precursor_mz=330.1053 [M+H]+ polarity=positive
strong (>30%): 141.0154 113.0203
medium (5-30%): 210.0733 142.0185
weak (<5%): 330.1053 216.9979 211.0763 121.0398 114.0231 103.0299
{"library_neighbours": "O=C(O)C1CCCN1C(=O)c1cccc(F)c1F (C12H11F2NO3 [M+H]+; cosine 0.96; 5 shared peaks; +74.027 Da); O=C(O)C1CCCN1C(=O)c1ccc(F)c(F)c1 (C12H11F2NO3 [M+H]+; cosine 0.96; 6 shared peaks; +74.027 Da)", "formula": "C17H13F2N3O2", "fragments": "210.0733 C11H10F2NO+, 141.0154 C7H3F2O+, 121.0398 C6H5N2O+, 113.0203 C6H3F2+", "smiles": "N#Cc1ccc(OC2CCN(C(=O)c3ccc(F)c(F)c3)C2)nc1", "name": "6-{[1-(3,4-difluorobenzoyl)pyrrolidin-3-yl]oxy}pyridine-3-carbonitrile", "instrument": "Bruker timsTOF Pro 2", "collision_energy": "stepped 20/40/60 eV", "ccs": "177.5"}
